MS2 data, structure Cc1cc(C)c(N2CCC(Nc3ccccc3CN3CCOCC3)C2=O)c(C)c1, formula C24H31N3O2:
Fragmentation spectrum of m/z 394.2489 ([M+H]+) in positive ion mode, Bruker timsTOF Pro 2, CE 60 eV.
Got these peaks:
30-100%:
117.0594 132.0814 144.0817 148.1132 158.0973
5-30%:
91.0555 105.0710 106.0673 115.0550 119.0868 130.0660 131.0740 134.0974 143.0745 146.0975 157.0890 172.1128 200.1076
0-5%:
77.0401 182.0972
Collision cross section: 195.3
